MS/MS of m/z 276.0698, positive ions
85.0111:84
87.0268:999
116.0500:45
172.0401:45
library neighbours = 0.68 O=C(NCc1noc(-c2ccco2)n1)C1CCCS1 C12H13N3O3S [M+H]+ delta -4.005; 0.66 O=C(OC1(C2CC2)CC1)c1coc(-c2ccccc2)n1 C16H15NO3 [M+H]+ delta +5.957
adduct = [M+H]+
neutral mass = 275.0616
formula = C14H13NO3S
fragments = 172.0401 C10H6NO2+; 116.0500 C8H6N+; 87.0268 C4H7S+; 85.0111 C4H5S+
groups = ester; thioether; benzene ring
name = thiolan-3-yl 2-phenyl-1,3-oxazole-4-carboxylate
smiles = O=C(OC1CCSC1)c1coc(-c2ccccc2)n1
instrument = Bruker timsTOF Pro 2
collision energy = 40 eV
